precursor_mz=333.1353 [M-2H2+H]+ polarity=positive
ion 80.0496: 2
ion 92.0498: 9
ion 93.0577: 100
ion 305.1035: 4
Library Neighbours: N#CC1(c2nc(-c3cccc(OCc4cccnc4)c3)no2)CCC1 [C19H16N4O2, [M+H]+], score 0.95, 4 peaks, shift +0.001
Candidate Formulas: C11H22ClFN8O (+1.2 ppm), C18H25ClN2O2 (-3.4 ppm), C11H24N6O4S (+4.0 ppm), C13H22F2N4O4 (-4.7 ppm); 44 CHNOPSFCl formulas within 10 ppm
Formula: C18H25ClN2O2
Precursor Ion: C18H22ClN2O2+
Fragments: 305.1035 C16H18ClN2O2+, 93.0577 C6H7N+, 92.0498 C6H6N+
Groups: amide, tertiary amine, benzene ring, morpholine, aryl chloride
Smiles: CC1(C)C(NC(=O)Cc2ccc(Cl)cc2)CC1N1CCOCC1
Instrument: Bruker timsTOF Pro 2
Collision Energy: 40 eV
Ccs: 175.5
